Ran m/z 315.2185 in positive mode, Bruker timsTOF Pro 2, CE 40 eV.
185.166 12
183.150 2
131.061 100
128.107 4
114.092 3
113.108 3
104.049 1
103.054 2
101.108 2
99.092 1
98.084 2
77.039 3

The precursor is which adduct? [M+H]+. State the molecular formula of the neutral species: C18H26N4O. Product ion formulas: 185.166 C10H21N2O+; 131.061 C8H7N2+; 128.107 C7H14NO+; 77.039 C6H5+. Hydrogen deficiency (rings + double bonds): 8. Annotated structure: CC1CN(C2CCOCC2)CCN1Cc1ccc2cn[nH]c2c1.
